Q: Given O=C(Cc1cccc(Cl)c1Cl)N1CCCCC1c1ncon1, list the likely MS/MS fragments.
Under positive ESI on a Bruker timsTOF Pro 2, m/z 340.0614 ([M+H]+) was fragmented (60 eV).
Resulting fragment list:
pic 82.0658 intensité 23 "C5H8N+"; pic 84.0812 intensité 999 "C5H10N+"; pic 89.0386 intensité 56 "C7H5+"; pic 98.9998 intensité 29; pic 123.0000 intensité 171 "C7H4Cl+"; pic 132.9610 intensité 26; pic 158.9768 intensité 689 "C7H5Cl2+"
CCS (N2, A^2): 171.3
